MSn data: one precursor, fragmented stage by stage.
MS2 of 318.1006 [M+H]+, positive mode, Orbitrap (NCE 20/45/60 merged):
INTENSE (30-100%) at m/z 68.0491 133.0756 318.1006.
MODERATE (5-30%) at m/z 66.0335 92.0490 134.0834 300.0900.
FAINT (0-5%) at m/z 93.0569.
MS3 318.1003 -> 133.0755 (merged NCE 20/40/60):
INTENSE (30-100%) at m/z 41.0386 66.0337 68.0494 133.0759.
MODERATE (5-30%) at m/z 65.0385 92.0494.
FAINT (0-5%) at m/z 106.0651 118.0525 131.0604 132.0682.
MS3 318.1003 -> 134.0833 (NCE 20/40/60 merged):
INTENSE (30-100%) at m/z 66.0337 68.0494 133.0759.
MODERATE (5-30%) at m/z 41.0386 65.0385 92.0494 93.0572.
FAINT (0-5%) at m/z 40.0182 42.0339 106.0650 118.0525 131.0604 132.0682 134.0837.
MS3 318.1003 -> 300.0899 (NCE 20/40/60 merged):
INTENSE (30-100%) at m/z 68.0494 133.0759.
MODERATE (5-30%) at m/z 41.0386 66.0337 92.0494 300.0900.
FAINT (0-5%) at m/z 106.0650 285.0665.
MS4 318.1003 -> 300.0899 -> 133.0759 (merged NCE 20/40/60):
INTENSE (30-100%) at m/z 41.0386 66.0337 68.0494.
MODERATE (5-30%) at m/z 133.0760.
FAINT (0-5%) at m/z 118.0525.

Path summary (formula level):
C16H17ClN3O2+ -(C8H8ClNO2)-> C8H9N2+
C16H17ClN3O2+ -(C8H7ClNO2)-> C8H10N2+
C16H17ClN3O2+ -(H2O)-> C16H15ClN3O+ -(C8H6ClNO)-> C8H9N2+
FORMULA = C16H16ClN3O2
SMILES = COc1ccc(NC(=O)c2cc(C)nc(C3CC3)n2)cc1Cl
NAME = N-(3-Chloro-4-methoxyphenyl)-2-cyclopropyl-6-methylpyrimidine-4-carboxamide
